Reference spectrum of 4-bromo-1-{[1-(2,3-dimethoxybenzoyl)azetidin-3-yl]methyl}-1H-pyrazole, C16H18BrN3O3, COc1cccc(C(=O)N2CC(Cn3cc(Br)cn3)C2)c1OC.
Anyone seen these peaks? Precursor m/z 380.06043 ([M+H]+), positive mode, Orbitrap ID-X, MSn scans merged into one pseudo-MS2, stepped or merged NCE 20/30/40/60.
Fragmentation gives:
mid-size peaks [5–30 %]: 92.02551 [C6H4O+], 95.04899 [C6H7O+], 121.02831 [C7H5O2+], 158.95515 [C4H4BrN2+]. big peaks [> 30 %]: 122.03610 [C7H6O2+], 165.05455 [C9H9O3+], 216.99713, 380.06015 [C16H19BrN3O3+].
